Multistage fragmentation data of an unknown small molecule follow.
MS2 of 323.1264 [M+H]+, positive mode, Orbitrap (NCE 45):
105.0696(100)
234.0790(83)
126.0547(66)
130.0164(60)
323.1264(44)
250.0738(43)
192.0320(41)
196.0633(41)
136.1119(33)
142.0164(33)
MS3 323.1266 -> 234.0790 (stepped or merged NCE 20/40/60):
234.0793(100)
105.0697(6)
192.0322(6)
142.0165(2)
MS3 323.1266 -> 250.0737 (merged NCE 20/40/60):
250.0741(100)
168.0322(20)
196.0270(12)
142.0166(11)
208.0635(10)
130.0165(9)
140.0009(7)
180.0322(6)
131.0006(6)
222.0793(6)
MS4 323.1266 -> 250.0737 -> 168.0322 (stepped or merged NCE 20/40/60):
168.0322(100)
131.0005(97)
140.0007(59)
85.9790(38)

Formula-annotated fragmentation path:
C15H20ClN4O2+ -(C3H7NO2)-> C12H13ClN3+
C15H20ClN4O2+ -(C3H7NO)-> C12H13ClN3O+ -(C5H6O)-> C7H7ClN3+
{"formula": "C15H19ClN4O2", "smiles": "CN1CC2(CC3CCC(C2)N3c2ncc(Cl)cn2)OCC1=O"}
